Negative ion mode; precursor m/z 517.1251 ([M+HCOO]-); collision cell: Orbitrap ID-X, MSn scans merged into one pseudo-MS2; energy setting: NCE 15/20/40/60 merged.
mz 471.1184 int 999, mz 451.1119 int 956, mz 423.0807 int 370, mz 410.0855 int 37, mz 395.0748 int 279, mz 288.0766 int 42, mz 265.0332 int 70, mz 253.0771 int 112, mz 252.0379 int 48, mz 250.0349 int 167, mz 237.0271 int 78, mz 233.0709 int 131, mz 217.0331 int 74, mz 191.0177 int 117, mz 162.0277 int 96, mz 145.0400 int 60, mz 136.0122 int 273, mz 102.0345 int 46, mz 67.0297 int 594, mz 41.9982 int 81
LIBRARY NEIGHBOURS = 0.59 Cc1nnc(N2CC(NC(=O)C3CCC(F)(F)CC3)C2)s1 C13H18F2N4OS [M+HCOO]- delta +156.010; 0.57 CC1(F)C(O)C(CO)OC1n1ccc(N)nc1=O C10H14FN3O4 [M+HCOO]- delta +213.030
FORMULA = C22H16F4N6O2
DIAGNOSTIC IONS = 41.9982 = cyanate
NAME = Fluzoparib
SMILES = O=C(c1cc(Cc2n[nH]c(=O)c3ccccc23)ccc1F)N1CCn2nc(C(F)(F)F)nc2C1
